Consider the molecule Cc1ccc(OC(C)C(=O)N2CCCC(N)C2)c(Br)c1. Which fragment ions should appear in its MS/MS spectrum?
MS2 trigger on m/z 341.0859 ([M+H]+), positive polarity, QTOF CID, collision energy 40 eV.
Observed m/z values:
mz,intensity,formula
84.0818,46,C5H10N+
96.0815,15,C6H10N+
99.0924,10,C5H11N2+
105.0712,14,C8H9+
106.0784,18,C8H10+
110.0972,10,C7H12N+
134.0732,73,C9H10O+
212.9914,100,C9H10BrO+
